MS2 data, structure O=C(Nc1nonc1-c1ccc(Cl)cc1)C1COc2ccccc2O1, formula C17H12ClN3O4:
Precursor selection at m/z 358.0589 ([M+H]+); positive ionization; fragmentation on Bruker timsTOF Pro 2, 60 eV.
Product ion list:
HIGH: m/z 77.038 107.049 111.000 135.045 137.003 138.997
MID: m/z 74.015 75.023 79.054 81.034 109.029 150.012
LOW: m/z 102.034
Ion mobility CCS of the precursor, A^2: 172.7
